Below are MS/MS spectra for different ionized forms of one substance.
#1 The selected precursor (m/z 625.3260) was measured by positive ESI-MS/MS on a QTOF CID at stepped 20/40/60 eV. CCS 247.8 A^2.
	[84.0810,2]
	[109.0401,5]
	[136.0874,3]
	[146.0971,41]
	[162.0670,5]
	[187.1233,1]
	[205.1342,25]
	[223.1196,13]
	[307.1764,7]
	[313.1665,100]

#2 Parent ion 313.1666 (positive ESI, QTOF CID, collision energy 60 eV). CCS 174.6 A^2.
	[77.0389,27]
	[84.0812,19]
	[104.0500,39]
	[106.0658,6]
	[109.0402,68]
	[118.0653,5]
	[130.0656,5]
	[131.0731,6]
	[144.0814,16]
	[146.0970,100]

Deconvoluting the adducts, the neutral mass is 312.1594 from 625.3260 as [2M+H]+, 312.1593 from 313.1666 as [M+H]+.
Question: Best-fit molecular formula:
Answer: C17H20N4O2
Question: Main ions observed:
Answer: from the [M+H]+ precursor, 146.0970 C10H12N+; 109.0402 C5H5N2O+; 104.0500 C7H6N+; 84.0812 C5H10N+; 77.0389 C6H5+
Question: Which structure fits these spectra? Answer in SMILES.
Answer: Cc1cc(C(=O)N(C)C2CCCN(c3ccccc3)C2=O)[nH]n1
Question: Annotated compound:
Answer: N,3-dimethyl-N-(2-oxo-1-phenylpiperidin-3-yl)-1H-pyrazole-5-carboxamide
